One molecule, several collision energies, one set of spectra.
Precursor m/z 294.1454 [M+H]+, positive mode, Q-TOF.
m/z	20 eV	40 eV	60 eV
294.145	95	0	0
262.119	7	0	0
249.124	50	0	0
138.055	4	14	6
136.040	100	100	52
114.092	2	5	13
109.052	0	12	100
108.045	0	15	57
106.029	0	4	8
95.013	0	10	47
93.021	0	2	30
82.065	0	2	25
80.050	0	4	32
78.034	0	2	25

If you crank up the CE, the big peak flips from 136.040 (C7H6NO2+) to 109.052 (C6H7NO+).
- For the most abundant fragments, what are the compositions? 249.124 C13H17N2O3+; 138.055 C7H8NO2+; 136.040 C7H6NO2+; 114.092 C6H12NO+; 109.052 C6H7NO+; 108.045 C6H6NO+; 95.013 C5H3O2+; 93.021 C5H3NO+
- Formula: C14H19N3O4
- Proposed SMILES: COCC1(C(N)=O)CCCN1C(=O)c1ccc(OC)nc1
